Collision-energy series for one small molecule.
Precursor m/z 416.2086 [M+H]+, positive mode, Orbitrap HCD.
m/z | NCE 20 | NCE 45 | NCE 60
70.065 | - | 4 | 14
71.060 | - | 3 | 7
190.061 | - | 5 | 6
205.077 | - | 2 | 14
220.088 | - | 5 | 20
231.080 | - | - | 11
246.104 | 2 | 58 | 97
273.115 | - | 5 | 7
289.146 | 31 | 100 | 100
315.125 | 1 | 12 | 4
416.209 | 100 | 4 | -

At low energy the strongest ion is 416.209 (C21H27FN5O3+), but at high energy 289.146 (C15H18FN4O+) outgrows it.
FRAGMENTS: 315.125 C16H16FN4O2+; 289.146 C15H18FN4O+; 246.104 C13H13FN3O+; 220.088 C11H11FN3O+; 205.077 C11H10FN2O+; 70.065 C4H8N+
FORMULA: C21H26FN5O3
SMILES: COc1ccc(-c2ncnc(N3CCN(C(=O)NC4CCOCC4)CC3)c2F)cc1
